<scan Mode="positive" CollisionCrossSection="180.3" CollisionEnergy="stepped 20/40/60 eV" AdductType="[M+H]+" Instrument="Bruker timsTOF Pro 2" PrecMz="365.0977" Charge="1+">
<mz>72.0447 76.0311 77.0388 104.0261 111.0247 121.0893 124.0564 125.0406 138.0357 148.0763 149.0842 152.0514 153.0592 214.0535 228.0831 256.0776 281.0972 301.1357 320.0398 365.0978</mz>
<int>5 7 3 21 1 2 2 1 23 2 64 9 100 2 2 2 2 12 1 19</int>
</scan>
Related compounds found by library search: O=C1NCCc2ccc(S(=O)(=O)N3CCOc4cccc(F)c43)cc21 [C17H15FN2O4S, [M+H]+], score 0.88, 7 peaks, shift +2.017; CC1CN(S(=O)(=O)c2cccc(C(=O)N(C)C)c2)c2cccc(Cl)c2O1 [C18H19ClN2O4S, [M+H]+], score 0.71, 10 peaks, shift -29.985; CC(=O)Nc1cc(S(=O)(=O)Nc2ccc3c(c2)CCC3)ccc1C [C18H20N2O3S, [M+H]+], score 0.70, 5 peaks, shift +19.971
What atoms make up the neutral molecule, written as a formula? C17H17FN2O4S
Peak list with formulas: 152.0514 C8H7FNO+; 138.0357 C7H5FNO+; 104.0261 C7H4O+; 76.0311 C6H4+; 72.0447 C3H6NO+
Which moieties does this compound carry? amide, aniline nitrogen, sulfonamide, benzene ring, aryl fluoride
Any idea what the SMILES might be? c1ccc(F)c2c1OCCN2S(=O)(=O)c1cccc(C(=O)N(C)C)c1
